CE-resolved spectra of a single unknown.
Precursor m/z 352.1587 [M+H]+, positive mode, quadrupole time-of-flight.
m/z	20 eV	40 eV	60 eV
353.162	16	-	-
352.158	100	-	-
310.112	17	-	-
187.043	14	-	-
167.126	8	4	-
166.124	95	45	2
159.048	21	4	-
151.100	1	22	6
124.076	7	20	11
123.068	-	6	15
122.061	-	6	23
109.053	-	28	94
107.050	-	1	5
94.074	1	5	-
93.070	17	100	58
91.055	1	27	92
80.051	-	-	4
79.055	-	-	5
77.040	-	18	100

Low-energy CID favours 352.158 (C18H26NO4S+), whereas high-energy CID favours 77.040 (C6H5+).
FRAGMENTS: 310.112 C15H20NO4S+; 187.043 C8H11O3S+; 166.124 C10H16NO+; 159.048 C7H11O2S+; 151.100 C9H13NO+; 124.076 C7H10NO+; 123.068 C7H9NO+; 122.061 C7H8NO+
FORMULA: C18H25NO4S
SMILES: CC(C)Oc1ccc(N(C)C(=O)C2CC23CCS(=O)(=O)CC3)cc1
